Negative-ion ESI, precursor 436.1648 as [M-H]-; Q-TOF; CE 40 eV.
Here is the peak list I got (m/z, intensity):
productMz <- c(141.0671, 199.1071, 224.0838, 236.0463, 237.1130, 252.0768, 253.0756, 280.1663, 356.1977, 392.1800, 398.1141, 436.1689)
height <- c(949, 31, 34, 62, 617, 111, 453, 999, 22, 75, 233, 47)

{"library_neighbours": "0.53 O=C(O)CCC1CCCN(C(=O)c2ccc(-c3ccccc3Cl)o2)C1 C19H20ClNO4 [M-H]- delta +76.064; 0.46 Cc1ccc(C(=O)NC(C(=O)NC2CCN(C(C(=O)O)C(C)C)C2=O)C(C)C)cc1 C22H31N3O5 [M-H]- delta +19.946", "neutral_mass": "437.1717", "formula": "C21H28ClN3O5", "fragments": "280.1663 C14H22N3O3-; 253.0756 C12H14ClN2O2-; 199.1071 C9H15N2O3-; 141.0671 C6H9N2O2-", "smiles": "CC(C)C(NC(=O)c1ccccc1Cl)C(=O)NC1CCN(C(C(=O)O)C(C)C)C1=O", "name": "2-(3-{2-[(2-chlorophenyl)formamido]-3-methylbutanamido}-2-oxopyrrolidin-1-yl)-3-methylbutanoic acid"}
